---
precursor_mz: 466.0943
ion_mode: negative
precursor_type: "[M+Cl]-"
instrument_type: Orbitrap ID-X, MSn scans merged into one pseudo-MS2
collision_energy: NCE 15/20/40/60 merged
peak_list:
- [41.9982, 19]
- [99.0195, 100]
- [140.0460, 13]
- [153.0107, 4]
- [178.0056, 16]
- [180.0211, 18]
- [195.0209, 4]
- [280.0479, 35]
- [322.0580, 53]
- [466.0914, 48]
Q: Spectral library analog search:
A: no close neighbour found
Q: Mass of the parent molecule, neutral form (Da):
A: 431.1248
Q: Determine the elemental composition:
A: C21H22ClN3O5
Q: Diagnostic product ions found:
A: 41.9982 = cyanate
Q: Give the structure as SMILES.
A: O=C(CNC(=O)OCc1ccccc1)NCCN1Cc2cc(Cl)ccc2OCC1=O
